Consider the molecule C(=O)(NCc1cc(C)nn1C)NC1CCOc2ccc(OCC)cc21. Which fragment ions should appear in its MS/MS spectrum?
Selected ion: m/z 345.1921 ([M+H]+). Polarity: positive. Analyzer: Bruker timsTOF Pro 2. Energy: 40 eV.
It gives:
strong (>30%): 109.076 [C6H9N2+] 121.065 [C8H9O+] 149.060 [C9H9O2+] 152.082 [C7H10N3O+] 177.091 [C11H13O2+]
medium (5-30%): 93.071 [C7H9+] 97.077 [C5H9N2+] 103.055 [C8H7+] 107.049 [C7H7O+]
weak (<5%): 77.039 [C6H5+] 91.055 [C7H7+] 95.061 [C5H7N2+] 124.088 [C6H10N3+] 131.050 [C9H7O+] 149.097 [C10H13O+] 164.071 [C9H10NO2+]
